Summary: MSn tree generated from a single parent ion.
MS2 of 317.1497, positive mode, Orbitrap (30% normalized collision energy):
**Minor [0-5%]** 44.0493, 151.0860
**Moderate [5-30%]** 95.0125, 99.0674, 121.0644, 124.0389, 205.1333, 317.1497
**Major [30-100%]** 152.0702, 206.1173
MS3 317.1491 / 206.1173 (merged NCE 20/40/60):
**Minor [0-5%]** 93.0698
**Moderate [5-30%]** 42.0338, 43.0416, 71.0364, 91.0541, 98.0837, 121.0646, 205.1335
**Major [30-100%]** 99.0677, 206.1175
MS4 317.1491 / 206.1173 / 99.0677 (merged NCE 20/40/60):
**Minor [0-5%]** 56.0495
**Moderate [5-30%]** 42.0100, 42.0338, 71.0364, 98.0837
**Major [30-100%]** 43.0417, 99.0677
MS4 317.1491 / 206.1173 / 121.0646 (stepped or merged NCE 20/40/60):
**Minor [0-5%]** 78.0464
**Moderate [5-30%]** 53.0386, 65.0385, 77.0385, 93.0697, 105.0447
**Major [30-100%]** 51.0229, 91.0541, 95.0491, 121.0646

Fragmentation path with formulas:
C17H21N2O4+, minus C5H5NO2 gives C12H16NO2+, minus C7H7O gives C5H9NO+
C17H21N2O4+, minus C5H5NO2 gives C12H16NO2+, minus C4H7NO gives C8H9O+
{"adduct": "[M+H]+", "formula": "C17H20N2O4", "smiles": "Cc1ccccc1OCC(=O)NCCCNC(=O)c1ccco1", "name": "N-(3-{[2-(2-methylphenoxy)acetyl]amino}propyl)-2-furamide"}
